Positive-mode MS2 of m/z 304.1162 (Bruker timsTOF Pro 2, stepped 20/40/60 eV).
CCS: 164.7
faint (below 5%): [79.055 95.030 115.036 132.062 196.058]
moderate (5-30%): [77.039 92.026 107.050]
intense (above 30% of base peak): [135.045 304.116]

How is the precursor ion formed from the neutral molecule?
[M+H]+
Neutral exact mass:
303.1082
Peak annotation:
196.058 C7H9F3NO2+; 115.036 C6H5F2+; 107.050 C7H7O+; 92.026 C6H4O+
Can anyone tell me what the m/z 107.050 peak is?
C7H7O+
Which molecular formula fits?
C14H16F3NO3
Tentative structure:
COc1ccc(C(=O)N2CCC(O)(C(F)(F)F)CC2)cc1
